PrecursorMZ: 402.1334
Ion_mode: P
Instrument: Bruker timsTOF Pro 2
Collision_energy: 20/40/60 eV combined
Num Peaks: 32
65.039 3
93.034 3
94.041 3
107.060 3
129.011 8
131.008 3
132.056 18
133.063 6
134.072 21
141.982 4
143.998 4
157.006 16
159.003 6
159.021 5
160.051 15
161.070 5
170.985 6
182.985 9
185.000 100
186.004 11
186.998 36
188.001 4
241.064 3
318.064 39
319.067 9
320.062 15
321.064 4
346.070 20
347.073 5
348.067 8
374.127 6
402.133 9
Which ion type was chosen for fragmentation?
[M+H]+
Monoisotopic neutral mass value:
401.1255
Neutral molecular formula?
C19H20ClN5O3
Total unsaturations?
12
Moieties:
amide; methoxy; benzene ring; aryl chloride
Structure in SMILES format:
COc1cc(C(=O)Nc2ccc(-n3cnnn3)cc2)cc(Cl)c1OCC(C)C
